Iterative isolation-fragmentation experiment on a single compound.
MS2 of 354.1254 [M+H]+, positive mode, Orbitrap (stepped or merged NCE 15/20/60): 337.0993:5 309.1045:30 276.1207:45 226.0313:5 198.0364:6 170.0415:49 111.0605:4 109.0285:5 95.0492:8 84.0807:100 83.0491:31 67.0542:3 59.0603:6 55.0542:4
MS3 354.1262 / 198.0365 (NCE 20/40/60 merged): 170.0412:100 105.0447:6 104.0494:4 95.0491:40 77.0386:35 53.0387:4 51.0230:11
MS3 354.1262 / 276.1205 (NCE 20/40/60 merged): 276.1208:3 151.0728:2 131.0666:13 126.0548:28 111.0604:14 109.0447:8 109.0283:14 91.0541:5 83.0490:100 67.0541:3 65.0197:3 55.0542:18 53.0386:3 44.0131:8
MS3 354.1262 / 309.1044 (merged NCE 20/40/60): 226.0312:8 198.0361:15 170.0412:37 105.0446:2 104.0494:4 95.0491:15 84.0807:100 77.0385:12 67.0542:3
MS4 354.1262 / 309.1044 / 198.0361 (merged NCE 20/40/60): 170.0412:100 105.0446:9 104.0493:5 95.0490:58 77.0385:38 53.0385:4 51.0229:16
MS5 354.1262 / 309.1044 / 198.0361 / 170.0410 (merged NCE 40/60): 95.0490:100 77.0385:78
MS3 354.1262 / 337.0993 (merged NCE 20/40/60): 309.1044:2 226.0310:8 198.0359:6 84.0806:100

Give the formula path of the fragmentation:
C16H18F2N3O4+, minus C7H12N2O2 gives C9H6F2NO2+
C16H18F2N3O4+, minus CH3NO gives C15H15F2N2O3+, minus C6H9NO gives C9H6F2NO2+, minus CO gives C8H6F2NO+
C16H18F2N3O4+, minus H3N gives C16H15F2N2O4+
FORMULA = C16H17F2N3O4
SMILES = NC(=O)C1(NC(=O)CN2C(=O)C(F)(F)Oc3ccccc32)CCCC1
